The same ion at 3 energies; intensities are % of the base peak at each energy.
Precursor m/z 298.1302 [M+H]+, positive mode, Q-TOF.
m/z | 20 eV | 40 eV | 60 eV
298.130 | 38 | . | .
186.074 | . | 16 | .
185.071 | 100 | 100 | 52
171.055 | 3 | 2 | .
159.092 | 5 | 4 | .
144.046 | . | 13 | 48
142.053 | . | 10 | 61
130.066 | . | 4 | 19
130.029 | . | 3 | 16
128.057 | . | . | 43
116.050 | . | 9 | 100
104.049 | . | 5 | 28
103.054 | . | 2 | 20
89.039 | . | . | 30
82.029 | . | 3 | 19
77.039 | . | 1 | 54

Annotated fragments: 185.071 C11H9N2O+, 142.053 C9H6N2+, 82.029 C4H4NO+, 77.039 C6H5+
What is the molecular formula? C15H15N5O2
What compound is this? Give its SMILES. CC(NC(=O)c1cn(C)nc1-c1ccccc1)c1ncon1
What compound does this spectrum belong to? 1-methyl-N-[1-(1,2,4-oxadiazol-3-yl)ethyl]-3-phenyl-1H-pyrazole-4-carboxamide
